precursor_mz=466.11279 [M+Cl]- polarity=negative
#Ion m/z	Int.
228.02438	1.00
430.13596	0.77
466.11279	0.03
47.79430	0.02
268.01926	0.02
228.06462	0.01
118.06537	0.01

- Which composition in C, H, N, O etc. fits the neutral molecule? C20H19F6N3O
- Groups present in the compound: amide; tertiary amine; aniline nitrogen; benzene ring; piperazine; trifluoromethyl
- Annotation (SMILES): O=C(CN1CCN(c2ccccc2)CC1)Nc1cc(C(F)(F)F)cc(C(F)(F)F)c1
- Instrument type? Orbitrap ID-X
- Energy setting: NCE 15/20/60 merged
